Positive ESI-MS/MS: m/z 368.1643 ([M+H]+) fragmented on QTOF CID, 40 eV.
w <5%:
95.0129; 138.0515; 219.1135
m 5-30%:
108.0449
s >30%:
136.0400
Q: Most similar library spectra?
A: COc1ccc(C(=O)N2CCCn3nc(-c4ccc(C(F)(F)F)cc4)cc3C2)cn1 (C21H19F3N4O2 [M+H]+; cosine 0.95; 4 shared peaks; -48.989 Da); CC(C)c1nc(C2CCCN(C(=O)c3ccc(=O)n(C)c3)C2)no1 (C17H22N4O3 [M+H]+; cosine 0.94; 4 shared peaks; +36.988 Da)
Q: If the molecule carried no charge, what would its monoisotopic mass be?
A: 367.1566
Q: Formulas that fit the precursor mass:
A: C17H25N3O4S (+1.2 ppm), C12H23ClF5N5 (+2.2 ppm), C21H17N7 (+6.8 ppm), C11H25ClF3N5O3 (-7.6 ppm); 70 CHNOPSFCl formulas within 10 ppm
Q: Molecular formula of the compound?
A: C17H25N3O4S
Q: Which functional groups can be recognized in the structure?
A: amide, methoxy, sulfonamide, pyridine, piperidine
Q: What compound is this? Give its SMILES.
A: COc1ccc(C(=O)N2CCCC(S(=O)(=O)NC3CCCC3)C2)cn1
